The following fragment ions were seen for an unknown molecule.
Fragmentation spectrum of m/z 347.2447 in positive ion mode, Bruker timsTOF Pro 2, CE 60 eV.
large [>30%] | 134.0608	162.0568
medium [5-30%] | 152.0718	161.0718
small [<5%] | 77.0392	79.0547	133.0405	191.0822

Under [M+H]+, neutral M equals 347.2447 - 1.0073 = 346.2374 Da.
Exam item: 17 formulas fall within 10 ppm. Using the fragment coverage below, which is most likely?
C12H30N10S -0.4 ppm, 100%
C19H30N4O2 +1.6 ppm, 100%
C16H31FN4O3 -1.7 ppm, 100%
Coverage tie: C19H30N4O2 and C12H30N10S. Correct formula C19H30N4O2, mass error +1.6 ppm, RDBE 7.
Proposed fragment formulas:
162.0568 C9H8NO2+, loss of C10H23N3
161.0718 C9H9N2O+, loss of C10H22N2O
134.0608 C8H8NO+, loss of C11H23N3O
133.0405 C7H5N2O+, loss of C12H26N2O
79.0547 C6H7+, loss of C13H24N4O2
The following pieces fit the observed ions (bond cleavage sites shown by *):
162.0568 *C(=O)c1cc2c(cn1)OCCC2
134.0608 *c1cc2c(cn1)OCCC2
Annotation: CCN1CCN(CC(C)CNC(=O)c2cc3c(cn2)OCCC3)CC1, C19H30N4O2
